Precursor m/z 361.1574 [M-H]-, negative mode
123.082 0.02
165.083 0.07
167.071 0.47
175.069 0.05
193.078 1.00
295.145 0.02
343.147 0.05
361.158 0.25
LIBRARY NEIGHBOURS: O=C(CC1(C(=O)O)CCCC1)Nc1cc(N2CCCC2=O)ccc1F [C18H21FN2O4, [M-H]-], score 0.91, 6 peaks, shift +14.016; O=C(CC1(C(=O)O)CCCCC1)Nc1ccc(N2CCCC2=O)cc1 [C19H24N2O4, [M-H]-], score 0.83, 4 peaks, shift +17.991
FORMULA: C19H23FN2O4
FRAGMENTS: 193.078 C10H10FN2O-; 167.071 C9H11O3-; 165.083 C9H10FN2-
SMILES: O=C(CC1(C(=O)O)CCCCC1)Nc1cc(N2CCCC2=O)ccc1F
INSTRUMENT: Bruker timsTOF Pro 2
COLLISION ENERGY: 20/40/60 eV combined
CCS: 191.5
